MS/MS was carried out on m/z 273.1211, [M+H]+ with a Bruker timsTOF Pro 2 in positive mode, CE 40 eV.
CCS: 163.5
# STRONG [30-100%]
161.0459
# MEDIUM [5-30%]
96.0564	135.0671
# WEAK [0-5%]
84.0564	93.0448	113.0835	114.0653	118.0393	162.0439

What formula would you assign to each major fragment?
161.0459 C7H5N4O+; 135.0671 C6H7N4+; 96.0564 C4H6N3+
Composition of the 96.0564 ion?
C4H6N3+
Single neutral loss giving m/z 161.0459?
C4H8N4
Which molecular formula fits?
C11H12N8O
Unsaturation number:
10
Present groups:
urea; pyridine
SMILES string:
[nH]1nc(C)nc1CNC(=O)Nc1nc2ccccn2n1
